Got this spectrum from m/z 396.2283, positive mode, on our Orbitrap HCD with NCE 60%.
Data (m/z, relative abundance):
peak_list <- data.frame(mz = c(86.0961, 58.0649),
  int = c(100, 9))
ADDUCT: [M+H]+
NEUTRAL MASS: 395.2209
FORMULA: C23H29N3O3
FRAGMENTS: 86.0961 C5H12N+, 58.0649 C3H8N+
NAME: CINPA1
SMILES: CCOC(=O)Nc1ccc2c(c1)N(C(=O)CN(CC)CC)c1ccccc1CC2
